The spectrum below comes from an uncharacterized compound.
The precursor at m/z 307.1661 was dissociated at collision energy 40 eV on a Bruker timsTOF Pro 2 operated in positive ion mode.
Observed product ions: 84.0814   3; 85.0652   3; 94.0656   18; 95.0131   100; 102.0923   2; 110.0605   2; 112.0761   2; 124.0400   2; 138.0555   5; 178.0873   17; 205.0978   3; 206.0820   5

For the [M+H]+ case the neutral comes to 307.1661 - 1.0073 = 306.1588 Da.
25 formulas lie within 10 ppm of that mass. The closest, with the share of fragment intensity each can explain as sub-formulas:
C9H22N8O2S +0.6 ppm, 100%
C16H22N2O4 +2.8 ppm, 100%
C14H19FN6O -5.3 ppm, 100%
C9H19FN8O3 +7.9 ppm, 100%
Tied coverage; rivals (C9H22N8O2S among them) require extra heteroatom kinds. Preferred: C16H22N2O4, +2.8 ppm, RDBE 7.
How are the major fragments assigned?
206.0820 C11H12NO3+, loss of C5H11NO
178.0873 C10H12NO2+, loss of C6H11NO2
138.0555 C7H8NO2+, loss of C9H15NO2
95.0131 C5H3O2+, loss of C11H20N2O2
94.0656 C6H8N+, loss of C10H15NO4
Fragment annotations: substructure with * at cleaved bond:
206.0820 *C(=O)C1CCCN(C(=O)c2ccco2)C1
178.0873 *C1CCCN(C(=O)c2ccco2)C1
95.0131 *C(=O)c1ccco1
Record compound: 1-(furan-2-carbonyl)-N-[(oxolan-2-yl)methyl]piperidine-3-carboxamide [C16H22N2O4] O=C(NCC1CCCO1)C1CCCN(C(=O)c2ccco2)C1
Mirror-image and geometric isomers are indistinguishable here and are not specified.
